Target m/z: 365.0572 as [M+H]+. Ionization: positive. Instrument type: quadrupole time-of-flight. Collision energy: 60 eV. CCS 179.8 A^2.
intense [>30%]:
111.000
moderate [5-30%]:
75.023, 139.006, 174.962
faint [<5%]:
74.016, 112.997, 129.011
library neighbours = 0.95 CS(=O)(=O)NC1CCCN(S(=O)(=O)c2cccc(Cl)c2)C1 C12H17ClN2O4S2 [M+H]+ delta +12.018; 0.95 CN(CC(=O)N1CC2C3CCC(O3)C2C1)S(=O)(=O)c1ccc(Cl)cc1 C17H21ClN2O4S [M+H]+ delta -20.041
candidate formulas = C13H17ClN2O6S (+0.9 ppm), C12H15ClFN4O4P (-1.2 ppm), C10H19F2N2O4PS2 (+2.0 ppm), C18H12F3O3P (+6.3 ppm), C18H10FN4O2P (-7.2 ppm); 164 CHNOPSFCl formulas within 10 ppm
formula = C13H17ClN2O6S
smiles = CN(CC(=O)NCC(C)(O)C(=O)O)S(=O)(=O)c1ccc(Cl)cc1
